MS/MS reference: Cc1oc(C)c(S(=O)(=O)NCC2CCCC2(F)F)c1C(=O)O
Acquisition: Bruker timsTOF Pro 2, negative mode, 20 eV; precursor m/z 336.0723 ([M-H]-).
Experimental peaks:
LARGE (30-100%): [292.0830 [C12H16F2NO3S-], 272.0766 [C12H15FNO3S-]]
MEDIUM (5-30%): [336.0732 [C13H16F2NO5S-], 198.0409]
SMALL (0-5%): [178.0343 [C6H9FNO2S-], 174.0231 [C6H8NO3S-]]
Collision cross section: 171.3
